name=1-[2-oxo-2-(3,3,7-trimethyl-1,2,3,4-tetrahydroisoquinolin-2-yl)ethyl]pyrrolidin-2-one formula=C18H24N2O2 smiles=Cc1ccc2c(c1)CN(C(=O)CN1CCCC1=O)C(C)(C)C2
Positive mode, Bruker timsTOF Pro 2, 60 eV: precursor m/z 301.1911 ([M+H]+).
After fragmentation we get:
# Strong [above 30% of base peak]
91.0543 98.0602 105.0701 129.0703
# Medium [5-30%]
70.0653 77.0388 79.0544 103.0543 115.0546 117.0697 119.0863 127.0547 128.0629 131.0859 142.0785 143.0856 144.0935 159.1168
CCS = 173.0
